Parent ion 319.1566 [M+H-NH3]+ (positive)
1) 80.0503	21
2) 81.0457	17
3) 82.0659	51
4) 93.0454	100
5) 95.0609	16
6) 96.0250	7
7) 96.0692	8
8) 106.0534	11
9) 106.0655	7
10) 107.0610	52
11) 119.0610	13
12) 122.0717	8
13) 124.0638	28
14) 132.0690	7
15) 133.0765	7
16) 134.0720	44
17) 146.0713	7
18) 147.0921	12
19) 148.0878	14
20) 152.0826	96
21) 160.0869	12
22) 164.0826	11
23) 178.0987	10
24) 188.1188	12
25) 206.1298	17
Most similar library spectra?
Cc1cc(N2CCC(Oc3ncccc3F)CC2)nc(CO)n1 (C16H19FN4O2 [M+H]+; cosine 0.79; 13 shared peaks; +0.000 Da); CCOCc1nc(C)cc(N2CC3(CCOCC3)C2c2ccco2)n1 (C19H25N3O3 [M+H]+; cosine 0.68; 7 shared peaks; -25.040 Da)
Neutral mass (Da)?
335.1746
Which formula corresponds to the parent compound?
C19H21N5O
What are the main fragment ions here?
160.0869 C9H10N3+, 148.0878 C8H10N3+, 134.0720 C7H8N3+, 119.0610 C7H7N2+, 95.0609 C5H7N2+, 93.0454 C5H5N2+, 81.0457 C4H5N2+, 80.0503 C5H6N+
Mass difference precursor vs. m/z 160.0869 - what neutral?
C10H9NO
Connectivity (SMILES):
C(NC(N)=O)c1ccc(NCc2cn(C)nc2-c2ccccc2)cc1
What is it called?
[(4-{[(1-methyl-3-phenyl-1H-pyrazol-4-yl)methyl]amino}phenyl)methyl]urea
Instrument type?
Bruker timsTOF Pro 2
CE:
60 eV
CCS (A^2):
179.2
